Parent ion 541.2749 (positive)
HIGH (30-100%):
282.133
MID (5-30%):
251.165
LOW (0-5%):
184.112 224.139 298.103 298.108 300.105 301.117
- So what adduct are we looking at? [2M+Na]+
- Based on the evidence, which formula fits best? C13H17N5O
- Composition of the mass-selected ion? C26H34N10NaO2+
- Fragmentation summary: 282.133 C13H17N5NaO+
- What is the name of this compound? N-({5H,6H,7H,8H-imidazo[1,2-a]pyridin-7-yl}methyl)-1-methyl-1H-pyrazole-4-carboxamide
- Which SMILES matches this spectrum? Cn1cc(C(=O)NCC2CCn3ccnc3C2)cn1
- Which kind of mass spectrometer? Bruker timsTOF Pro 2
- Which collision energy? 20/40/60 eV combined
- CCS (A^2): 226.7
